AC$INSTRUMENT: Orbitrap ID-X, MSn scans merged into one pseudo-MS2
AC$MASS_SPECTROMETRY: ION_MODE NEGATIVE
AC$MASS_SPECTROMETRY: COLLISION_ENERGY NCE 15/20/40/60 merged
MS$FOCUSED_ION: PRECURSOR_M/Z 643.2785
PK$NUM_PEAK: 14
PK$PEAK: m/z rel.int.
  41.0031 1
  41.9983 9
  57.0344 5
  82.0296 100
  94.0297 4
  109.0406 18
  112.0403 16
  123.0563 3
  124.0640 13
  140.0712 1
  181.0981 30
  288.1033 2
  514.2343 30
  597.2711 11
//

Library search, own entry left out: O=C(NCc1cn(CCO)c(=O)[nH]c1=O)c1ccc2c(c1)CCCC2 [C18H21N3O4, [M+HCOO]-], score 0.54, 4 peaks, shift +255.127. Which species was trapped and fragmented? [M+HCOO]-. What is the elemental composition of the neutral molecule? C31H39FN4O7. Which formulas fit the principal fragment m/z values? 597.2711 C31H38FN4O7-, 181.0981 C9H13N2O2-, 124.0640 C6H8N2O-, 112.0403 C5H6NO2-, 109.0406 C5H5N2O-, 82.0296 C4H4NO-, 57.0344 C3H5O-, 41.9983 CNO-. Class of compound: Carboxylic acid derivatives. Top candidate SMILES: CCOC(=O)C=CC(CC1CCNC1=O)NC(=O)C(CC(=O)C(NC(=O)c1cc(C)on1)C(C)C)Cc1ccc(F)cc1. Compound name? Rupintrivir.
